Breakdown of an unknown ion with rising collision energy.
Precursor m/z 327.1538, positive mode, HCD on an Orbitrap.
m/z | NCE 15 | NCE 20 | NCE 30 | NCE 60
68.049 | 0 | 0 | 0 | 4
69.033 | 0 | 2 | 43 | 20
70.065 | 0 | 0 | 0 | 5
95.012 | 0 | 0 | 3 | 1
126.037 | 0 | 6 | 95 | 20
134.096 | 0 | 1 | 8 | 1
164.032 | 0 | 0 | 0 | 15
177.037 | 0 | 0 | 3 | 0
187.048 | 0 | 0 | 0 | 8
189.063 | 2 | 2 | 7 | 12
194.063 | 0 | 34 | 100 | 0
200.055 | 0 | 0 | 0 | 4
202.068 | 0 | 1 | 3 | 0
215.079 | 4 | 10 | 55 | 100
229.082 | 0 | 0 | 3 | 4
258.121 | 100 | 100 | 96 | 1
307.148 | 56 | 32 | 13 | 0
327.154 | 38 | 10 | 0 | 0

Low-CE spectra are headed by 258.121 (C12H15F3N3+); high-CE spectra are headed by 215.079 (C10H10F3N2+).
Ion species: [M+H]+
Key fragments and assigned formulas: 307.148 C14H17F2N6+; 258.121 C12H15F3N3+; 215.079 C10H10F3N2+; 189.063 C8H8F3N2+
Formula: C14H17F3N6
Inferred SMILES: FC(F)(F)c1ccc(N2CCN(CCn3ccnn3)CC2)nc1
